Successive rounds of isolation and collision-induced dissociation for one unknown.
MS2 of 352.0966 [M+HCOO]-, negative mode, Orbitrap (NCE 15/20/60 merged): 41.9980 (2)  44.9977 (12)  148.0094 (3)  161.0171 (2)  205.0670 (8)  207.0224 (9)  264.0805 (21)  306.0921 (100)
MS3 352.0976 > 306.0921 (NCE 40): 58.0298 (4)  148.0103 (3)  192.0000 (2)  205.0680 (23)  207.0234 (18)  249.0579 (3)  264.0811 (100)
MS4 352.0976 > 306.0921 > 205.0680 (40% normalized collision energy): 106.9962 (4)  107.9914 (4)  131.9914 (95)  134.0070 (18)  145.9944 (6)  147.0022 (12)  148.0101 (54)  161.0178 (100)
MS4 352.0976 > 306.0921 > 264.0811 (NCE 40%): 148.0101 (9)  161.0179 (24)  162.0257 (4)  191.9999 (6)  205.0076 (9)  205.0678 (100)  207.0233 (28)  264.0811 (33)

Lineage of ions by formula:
C15H18N3O5S- -(CH2O2)-> C14H16N3O3S- -(C4H5O3)-> C10H11N3S-
C15H18N3O5S- -(CH2O2)-> C14H16N3O3S- -(C2H2O)-> C12H14N3O2S-
FORMULA	C14H17N3O3S
SMILES	COC(=O)c1cnc(NCCCNC(C)=O)c2ccsc12
